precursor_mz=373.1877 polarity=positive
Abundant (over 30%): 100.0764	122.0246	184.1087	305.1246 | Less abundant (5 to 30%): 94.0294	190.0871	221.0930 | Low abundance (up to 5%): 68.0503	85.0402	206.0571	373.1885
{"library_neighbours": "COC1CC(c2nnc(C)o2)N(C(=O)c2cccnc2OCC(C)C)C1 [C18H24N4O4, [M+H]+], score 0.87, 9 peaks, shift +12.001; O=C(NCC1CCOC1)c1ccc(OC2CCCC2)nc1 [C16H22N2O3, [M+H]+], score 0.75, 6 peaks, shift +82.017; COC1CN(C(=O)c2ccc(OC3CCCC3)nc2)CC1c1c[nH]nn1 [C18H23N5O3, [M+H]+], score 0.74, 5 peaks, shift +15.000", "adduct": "[M+H]+", "neutral_mass": "372.1798", "formula": "C19H24N4O4", "precursor_ion": "C19H25N4O4+", "rdbe": "10", "smiles": "COC1CC(c2nnc(C)o2)N(C(=O)c2ccc(OC3CCCC3)nc2)C1", "name": "2-(cyclopentyloxy)-5-[(2R,4R)-4-methoxy-2-(5-methyl-1,3,4-oxadiazol-2-yl)pyrrolidine-1-carbonyl]pyridine", "instrument": "Bruker timsTOF Pro 2", "collision_energy": "stepped 20/40/60 eV", "ccs": "194.4"}
